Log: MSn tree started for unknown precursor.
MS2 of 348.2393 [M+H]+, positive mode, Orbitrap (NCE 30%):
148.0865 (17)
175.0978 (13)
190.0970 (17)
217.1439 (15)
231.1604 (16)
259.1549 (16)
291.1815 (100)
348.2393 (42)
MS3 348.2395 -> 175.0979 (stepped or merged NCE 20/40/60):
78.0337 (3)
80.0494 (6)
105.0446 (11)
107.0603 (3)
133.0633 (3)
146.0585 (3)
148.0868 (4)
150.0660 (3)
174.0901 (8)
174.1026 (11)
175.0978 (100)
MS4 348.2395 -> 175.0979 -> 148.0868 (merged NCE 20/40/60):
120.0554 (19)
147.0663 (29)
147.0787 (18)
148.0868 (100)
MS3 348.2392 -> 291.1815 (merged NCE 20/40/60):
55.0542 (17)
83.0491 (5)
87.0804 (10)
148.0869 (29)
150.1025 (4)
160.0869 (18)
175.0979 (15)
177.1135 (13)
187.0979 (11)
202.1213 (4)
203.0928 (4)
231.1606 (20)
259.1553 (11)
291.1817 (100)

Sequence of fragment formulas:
C18H30N5O2+ -(C9H19NO2)-> C9H11N4+ -(CHN)-> C8H10N3+
C18H30N5O2+ -(C3H7N)-> C15H23N4O2+
Question: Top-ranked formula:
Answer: C18H29N5O2
Question: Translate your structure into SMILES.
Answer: CCC(C)(OC)C(=O)N1CCc2nc(N3CCN(C)CC3)ncc2C1
